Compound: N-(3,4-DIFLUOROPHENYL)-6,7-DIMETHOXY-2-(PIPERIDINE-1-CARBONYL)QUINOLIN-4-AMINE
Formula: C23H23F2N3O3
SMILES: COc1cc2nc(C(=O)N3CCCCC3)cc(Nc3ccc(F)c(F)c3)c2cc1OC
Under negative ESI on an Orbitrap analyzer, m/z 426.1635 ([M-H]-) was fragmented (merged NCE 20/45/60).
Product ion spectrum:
m/z=348.1146; abundance=81 | m/z=368.1212; abundance=144; label=C20H16F2N3O2- | m/z=382.1369; abundance=59; label=C21H18F2N3O2- | m/z=395.1086; abundance=46; label=C21H15F2N3O3- | m/z=396.1164; abundance=374; label=C21H16F2N3O3- | m/z=410.1322; abundance=152; label=C22H18F2N3O3- | m/z=411.1399; abundance=482; label=C22H19F2N3O3- | m/z=426.1635; abundance=1000; label=C23H22F2N3O3-
